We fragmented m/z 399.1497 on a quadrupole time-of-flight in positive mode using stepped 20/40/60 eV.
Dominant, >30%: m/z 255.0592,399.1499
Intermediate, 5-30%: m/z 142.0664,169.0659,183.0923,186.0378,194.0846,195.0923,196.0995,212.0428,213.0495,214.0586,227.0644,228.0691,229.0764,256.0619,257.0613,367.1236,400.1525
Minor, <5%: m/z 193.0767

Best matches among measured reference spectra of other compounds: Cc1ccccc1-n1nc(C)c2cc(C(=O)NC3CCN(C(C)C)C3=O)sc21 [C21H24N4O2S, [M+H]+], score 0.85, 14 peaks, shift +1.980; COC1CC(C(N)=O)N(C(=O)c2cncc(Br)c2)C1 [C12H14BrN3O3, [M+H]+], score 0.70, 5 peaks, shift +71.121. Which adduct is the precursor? [M+H]+. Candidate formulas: C12H24ClFN8O2S (+2.2 ppm), C18H16F2N8O (+2.3 ppm), C20H22N4O3S (+2.9 ppm), C15H28FN2O5PS (-4.1 ppm), C24H24ClFO2 (-6.2 ppm); 146 CHNOPSFCl formulas within 10 ppm. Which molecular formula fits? C20H22N4O3S. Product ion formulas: 255.0592 C14H11N2OS+, 227.0644 C13H11N2S+, 213.0495 C12H9N2S+. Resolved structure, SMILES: COC(=O)N1CCC(NC(=O)c2cc3c(C)nn(-c4ccccc4C)c3s2)C1.
